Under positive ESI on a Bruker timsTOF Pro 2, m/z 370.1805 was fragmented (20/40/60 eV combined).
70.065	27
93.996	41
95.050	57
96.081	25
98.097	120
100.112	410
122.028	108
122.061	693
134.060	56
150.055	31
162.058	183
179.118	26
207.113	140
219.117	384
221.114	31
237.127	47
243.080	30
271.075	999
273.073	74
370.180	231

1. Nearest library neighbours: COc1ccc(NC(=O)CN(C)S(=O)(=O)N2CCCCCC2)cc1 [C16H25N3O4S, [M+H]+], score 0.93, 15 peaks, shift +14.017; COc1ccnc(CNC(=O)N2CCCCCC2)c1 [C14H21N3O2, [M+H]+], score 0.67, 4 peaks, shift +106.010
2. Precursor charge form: [M+H]+
3. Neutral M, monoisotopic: 369.1722
4. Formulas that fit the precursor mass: C17H33ClFNS2 (+1.4 ppm), C20H26F3NS (-1.6 ppm), C17H27N3O4S (+2.7 ppm), C11H28N7O3PS (+5.5 ppm), C14H29ClFN5OS (-9.0 ppm); 61 CHNOPSFCl formulas within 10 ppm
5. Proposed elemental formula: C17H27N3O4S
6. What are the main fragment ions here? 271.075 C11H15N2O4S+; 207.113 C11H15N2O2+; 162.058 C6H12NO2S+; 122.061 C7H8NO+; 100.112 C6H14N+
7. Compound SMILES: CCN(CC(=O)Nc1ccc(OC)cc1)S(=O)(=O)N1CCCCCC1
